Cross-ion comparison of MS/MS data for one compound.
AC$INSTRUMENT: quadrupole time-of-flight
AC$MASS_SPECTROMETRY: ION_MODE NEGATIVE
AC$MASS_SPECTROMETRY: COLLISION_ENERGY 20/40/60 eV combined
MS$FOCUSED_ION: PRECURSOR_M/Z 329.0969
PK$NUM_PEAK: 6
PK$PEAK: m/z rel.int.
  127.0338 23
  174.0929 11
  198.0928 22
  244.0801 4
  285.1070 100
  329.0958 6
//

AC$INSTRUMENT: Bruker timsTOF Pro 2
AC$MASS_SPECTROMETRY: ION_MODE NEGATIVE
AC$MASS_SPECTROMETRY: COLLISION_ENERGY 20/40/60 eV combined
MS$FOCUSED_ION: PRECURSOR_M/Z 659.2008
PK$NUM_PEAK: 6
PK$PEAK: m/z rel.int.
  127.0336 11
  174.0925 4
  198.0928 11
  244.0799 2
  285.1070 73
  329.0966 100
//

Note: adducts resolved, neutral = 330.1042 from 329.0969 as [M-H]-, 330.1040 from 659.2008 as [2M-H]-.
{"formula": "C17H18N2O3S", "fragments": "from the [2M-H]- precursor, 329.0966 C17H17N2O3S-, 285.1070 C16H17N2OS-, 174.0925 C11H12NO-, 127.0336 C5H7N2S-", "smiles": "O=C(O)c1csc(CCNC(=O)C2CCc3ccccc3C2)n1"}
